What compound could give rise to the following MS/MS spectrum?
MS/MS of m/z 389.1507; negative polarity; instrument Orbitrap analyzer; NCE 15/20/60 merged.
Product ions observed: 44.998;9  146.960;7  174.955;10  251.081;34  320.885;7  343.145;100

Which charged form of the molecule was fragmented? [M+HCOO]-. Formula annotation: C22H20N2O2. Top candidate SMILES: Cc1ccc(C(=O)Nc2cccc(NC(=O)c3ccc(C)cc3)c2)cc1.
